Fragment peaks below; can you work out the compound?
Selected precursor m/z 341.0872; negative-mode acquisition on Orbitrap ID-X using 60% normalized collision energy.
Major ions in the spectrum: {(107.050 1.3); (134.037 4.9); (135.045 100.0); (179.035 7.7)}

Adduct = [M-H]-
Neutral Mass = 342.0951
Precursor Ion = C15H17O9-
Fragments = 179.035 C9H7O4-; 135.045 C8H7O2-; 134.037 C8H6O2-
Neutral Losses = C6H10O5 (an anhydrohexose) to 179.035
Diagnostic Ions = 179.035 = caffeate
Formula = C15H18O9
Rdbe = 7
Class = Organic oxygen compounds > Organooxygen compounds > Carbohydrates and carbohydrate conjugates
Groups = carboxylic acid, phenol, alcohol, glycoside, benzene ring
Smiles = C(O)C1OC(Oc2cc(C=CC(=O)O)ccc2O)C(O)C(O)C1O
Name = Caffeic acid 3-glucoside
